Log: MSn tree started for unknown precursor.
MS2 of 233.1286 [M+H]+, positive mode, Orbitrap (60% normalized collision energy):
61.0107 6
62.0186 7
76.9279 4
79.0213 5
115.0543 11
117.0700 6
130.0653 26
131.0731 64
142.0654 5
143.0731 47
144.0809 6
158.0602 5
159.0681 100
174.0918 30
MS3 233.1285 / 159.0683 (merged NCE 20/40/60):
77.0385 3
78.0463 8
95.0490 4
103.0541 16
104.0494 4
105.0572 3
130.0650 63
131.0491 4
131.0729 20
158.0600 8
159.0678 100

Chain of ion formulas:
C13H17N2O2+, minus C3H8NO gives C10H9NO+
- Molecular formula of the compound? C13H16N2O2
- What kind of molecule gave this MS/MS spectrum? Indoles and derivatives / Indoles
- Natural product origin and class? Alkaloids > Tryptophan alkaloids
- Compound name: Melatonin
- Deduced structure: COc1ccc2[nH]cc(CCNC(C)=O)c2c1
- Natural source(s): Homo sapiens, Trigonella foenum-graecum, Solanum lycopersicum, Piper nigrum and 6 more
